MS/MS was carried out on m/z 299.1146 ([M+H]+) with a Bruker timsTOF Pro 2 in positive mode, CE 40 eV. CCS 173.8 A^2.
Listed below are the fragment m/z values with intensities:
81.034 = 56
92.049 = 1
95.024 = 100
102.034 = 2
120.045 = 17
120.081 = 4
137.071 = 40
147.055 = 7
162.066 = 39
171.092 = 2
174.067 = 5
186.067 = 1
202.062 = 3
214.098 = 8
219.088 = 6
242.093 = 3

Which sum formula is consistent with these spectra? C15H14N4O3
Can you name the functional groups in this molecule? amide, benzene ring, furan
Structure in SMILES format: C(=O)(COc1ccccc1-c1nnc[nH]1)NCc1ccco1
